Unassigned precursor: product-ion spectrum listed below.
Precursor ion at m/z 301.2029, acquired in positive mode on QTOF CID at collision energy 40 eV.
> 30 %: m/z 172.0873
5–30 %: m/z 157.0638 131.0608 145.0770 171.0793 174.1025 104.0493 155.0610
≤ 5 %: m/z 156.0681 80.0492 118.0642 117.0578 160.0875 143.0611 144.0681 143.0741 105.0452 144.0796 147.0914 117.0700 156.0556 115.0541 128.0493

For [M+H]+ the neutral molecule weighs 301.2029 - 1.0073 = 300.1956.
11 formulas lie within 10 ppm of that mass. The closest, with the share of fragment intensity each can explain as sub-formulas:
C14H25FN4O2 -1.8 ppm, 6%
C17H24N4O +2.0 ppm, 99%
C15H29N2O2P -3.5 ppm, 58%
C12H24F4N4 +6.4 ppm, 11%
C10H21FN10 +7.2 ppm, 27%
On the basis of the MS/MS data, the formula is C17H24N4O (+2.0 ppm; 8 rings and double bonds).
Candidate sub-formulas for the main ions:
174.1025 C10H12N3+, loss of C7H13NO
172.0873 C10H10N3+, loss of C7H15NO
156.0681 C10H8N2+, loss of C7H17N2O
155.0610 C10H7N2+, loss of C7H18N2O
80.0492 C5H6N+, loss of C12H19N3O
This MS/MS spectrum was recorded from Cn1cc(CNCC2(O)CCCCC2)c(-c2ccncc2)n1, which has the formula C17H24N4O.
